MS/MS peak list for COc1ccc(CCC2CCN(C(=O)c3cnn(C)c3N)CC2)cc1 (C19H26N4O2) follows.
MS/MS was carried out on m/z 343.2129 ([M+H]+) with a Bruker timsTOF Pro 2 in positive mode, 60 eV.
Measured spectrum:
s (30-100%) at m/z 121.0657 [C8H9O+], 124.0514 [C5H6N3O+].
m (5-30%) at m/z 77.0399 [C6H5+], 81.0456 [C4H5N2+], 82.0299 [C4H4NO+], 91.0553 [C7H7+], 97.0405, 109.0406 [C5H5N2O+], 147.0806 [C10H11O+].
w (0-5%) at m/z 78.0478 [C6H6+], 98.0976 [C6H12N+], 105.0707 [C8H9+], 107.0247 [C5H3N2O+], 135.0816 [C9H11O+], 146.0728 [C8H8N3+], 159.0809 [C11H11O+], 161.0963 [C11H13O+], 220.1716 [C14H22NO+].
Ion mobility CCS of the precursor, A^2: 175.9
